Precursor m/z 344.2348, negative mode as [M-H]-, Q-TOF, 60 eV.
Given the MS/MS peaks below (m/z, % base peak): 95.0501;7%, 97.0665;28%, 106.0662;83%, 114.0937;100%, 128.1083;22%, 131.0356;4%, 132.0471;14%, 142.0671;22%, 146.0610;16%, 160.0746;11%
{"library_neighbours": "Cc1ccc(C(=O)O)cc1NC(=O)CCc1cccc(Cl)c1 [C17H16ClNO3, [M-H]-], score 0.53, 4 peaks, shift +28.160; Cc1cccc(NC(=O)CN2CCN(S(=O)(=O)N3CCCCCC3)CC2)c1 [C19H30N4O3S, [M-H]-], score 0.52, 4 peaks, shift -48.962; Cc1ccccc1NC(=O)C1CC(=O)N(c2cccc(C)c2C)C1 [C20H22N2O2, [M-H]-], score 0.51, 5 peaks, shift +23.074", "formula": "C20H31N3O2", "fragments": "142.0671 C10H8N-; 128.1083 C7H14NO-; 114.0937 C6H12NO-; 106.0662 C7H8N-; 97.0665 C6H9O-", "smiles": "c1(NC(=O)CCN2CCN(C(=O)CCC(C)C)CC2)ccccc1C"}
